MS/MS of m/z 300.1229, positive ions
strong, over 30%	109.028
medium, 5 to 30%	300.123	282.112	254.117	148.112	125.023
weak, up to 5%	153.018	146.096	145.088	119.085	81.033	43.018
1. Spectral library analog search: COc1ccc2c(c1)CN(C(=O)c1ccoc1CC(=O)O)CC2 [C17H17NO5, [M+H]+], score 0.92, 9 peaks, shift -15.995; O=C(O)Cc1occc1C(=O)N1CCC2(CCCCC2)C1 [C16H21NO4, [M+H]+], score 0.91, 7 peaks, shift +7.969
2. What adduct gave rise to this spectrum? [M+H]+
3. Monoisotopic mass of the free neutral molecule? 299.1158
4. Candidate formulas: C17H17NO4 (-0.4 ppm), C11H18N5O3P (+3.0 ppm), C10H23ClN3O3P (-3.1 ppm), C11H26NO2PS2 (+4.6 ppm); 19 CHNOPSFCl formulas within 5 ppm
5. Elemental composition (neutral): C17H17NO4
6. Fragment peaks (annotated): 282.112 C17H16NO3+; 254.117 C16H16NO2+; 148.112 C10H14N+; 125.023 C6H5O3+; 109.028 C6H5O2+
7. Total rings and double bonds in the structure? 10
8. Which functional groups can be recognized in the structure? carboxylic acid, amide, benzene ring, furan
9. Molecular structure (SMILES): C(=O)(c1ccoc1CC(=O)O)N1CCc2ccccc2CC1
10. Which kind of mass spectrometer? Orbitrap ID-X
11. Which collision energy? NCE 20/30/60 merged
